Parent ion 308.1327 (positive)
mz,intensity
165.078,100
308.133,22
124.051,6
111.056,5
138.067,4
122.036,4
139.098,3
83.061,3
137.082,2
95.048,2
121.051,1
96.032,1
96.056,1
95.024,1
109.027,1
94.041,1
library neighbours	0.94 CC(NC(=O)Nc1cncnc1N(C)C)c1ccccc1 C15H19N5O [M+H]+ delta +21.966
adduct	[M+H]+
formula	C14H15F2N5O
fragments	165.078 C7H9N4O+; 139.098 C6H11N4+; 124.051 C5H6N3O+; 122.036 C5H4N3O+
smiles	CN(C)c1ncncc1NC(=O)NCc1cc(F)ccc1F
instrument	Bruker timsTOF Pro 2
collision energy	stepped 20/40/60 eV
ccs	170.8
